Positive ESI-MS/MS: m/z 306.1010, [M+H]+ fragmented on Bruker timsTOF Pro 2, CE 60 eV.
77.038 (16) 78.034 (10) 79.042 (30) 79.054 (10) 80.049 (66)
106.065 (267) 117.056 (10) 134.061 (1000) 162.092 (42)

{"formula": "C15H16ClN3O2", "fragments": "162.092 C10H12NO+, 134.061 C8H8NO+, 106.065 C7H8N+, 80.049 C5H6N+, 79.042 C5H5N+", "smiles": "O=C(NC1CCCOC1c1ccncc1)c1cc(Cl)c[nH]1"}
